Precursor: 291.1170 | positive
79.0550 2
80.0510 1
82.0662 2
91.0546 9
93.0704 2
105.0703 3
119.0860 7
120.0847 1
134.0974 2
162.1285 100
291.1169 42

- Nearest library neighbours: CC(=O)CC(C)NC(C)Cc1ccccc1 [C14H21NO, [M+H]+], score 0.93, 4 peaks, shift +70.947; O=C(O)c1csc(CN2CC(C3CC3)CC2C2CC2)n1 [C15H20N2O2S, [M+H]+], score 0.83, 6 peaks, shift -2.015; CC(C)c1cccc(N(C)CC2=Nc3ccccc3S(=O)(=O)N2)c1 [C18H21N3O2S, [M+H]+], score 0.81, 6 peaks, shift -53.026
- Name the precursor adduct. [M+H]+
- Suggest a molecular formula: C15H18N2O2S
- Fragment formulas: 162.1285 C11H16N+, 119.0860 C9H11+, 91.0546 C7H7+
- 2D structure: O=C(O)c1csc(CN2CC3C4C=CC(CC4)C3C2)n1
- What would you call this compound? 2-({4-azatricyclo[5.2.2.0,2,6]undec-8-en-4-yl}methyl)-1,3-thiazole-4-carboxylic acid
- Instrument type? Bruker timsTOF Pro 2
- Energy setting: stepped 20/40/60 eV
- Collision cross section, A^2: 164.0
